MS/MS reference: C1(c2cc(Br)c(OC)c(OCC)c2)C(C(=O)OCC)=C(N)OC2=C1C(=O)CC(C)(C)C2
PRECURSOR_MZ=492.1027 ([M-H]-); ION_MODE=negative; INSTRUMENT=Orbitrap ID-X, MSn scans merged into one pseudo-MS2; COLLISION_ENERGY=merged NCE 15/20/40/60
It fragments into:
139.0758:91 123.0447:3 112.0395:42 97.0655:9 81.0342:7 65.9981:100 57.0342:13 41.0030:5
